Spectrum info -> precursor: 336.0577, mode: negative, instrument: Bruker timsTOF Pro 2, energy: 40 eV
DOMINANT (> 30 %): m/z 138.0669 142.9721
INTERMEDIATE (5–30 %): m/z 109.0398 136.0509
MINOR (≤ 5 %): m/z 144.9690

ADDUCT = [M-H]-
CANDIDATE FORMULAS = C15H16ClN3O2S (-0.6 ppm), C12H11N5O7 (-2.6 ppm), C11H22Cl2FNO3S (-9.4 ppm); 96 CHNOPSFCl formulas within 10 ppm
FORMULA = C15H16ClN3O2S
GROUPS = amide; thioether; benzene ring; pyrimidine; aryl chloride
SMILES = Cc1cc(=O)[nH]c(CNC(=O)C(C)Sc2ccccc2Cl)n1
